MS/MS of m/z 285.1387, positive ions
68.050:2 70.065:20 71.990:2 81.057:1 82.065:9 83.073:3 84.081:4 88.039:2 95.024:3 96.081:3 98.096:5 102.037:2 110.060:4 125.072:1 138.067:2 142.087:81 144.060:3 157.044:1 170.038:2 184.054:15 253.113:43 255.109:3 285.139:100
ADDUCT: [M+H]+
CANDIDATE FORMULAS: C9H21FN4O3S (-1.5 ppm), C12H26ClO3P (+2.2 ppm), C12H20N4O2S (+2.6 ppm), C9H19ClF2N6 (-4.8 ppm); 24 CHNOPSFCl formulas within 10 ppm
FORMULA: C12H20N4O2S
PRECURSOR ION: C12H21N4O2S+
NEUTRAL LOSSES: CH4O (methanol) to 253.113
GROUPS: methoxy, carbamate, piperidine
SMILES: C1CCC(Nc2nc(C(C)C)ns2)CN1C(=O)OC
INSTRUMENT: Bruker timsTOF Pro 2
COLLISION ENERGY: stepped 20/40/60 eV
CCS: 162.1
